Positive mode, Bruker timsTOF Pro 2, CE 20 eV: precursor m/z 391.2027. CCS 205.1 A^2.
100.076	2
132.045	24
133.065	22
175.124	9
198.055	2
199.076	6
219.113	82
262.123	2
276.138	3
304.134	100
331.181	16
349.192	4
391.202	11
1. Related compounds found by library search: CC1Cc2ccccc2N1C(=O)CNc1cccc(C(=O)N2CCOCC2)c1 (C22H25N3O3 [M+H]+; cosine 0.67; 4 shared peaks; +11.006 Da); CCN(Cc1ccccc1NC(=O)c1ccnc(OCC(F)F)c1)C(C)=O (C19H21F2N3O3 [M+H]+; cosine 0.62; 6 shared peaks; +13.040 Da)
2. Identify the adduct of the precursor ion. [M+H]+
3. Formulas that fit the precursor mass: C24H26N2O3 (+2.8 ppm), C18H27N6O2P (+5.4 ppm), C11H31ClN8O3S (+6.6 ppm); 79 CHNOPSFCl formulas within 10 ppm
4. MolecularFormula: C24H26N2O3
5. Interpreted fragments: 331.181 C22H23N2O+; 304.134 C20H18NO2+; 219.113 C12H15N2O2+; 133.065 C9H9O+; 132.045 C8H6NO+
6. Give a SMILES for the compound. CCc1ccc(-c2ccc(C(=O)Nc3ccccc3CN(CC)C(C)=O)o2)cc1
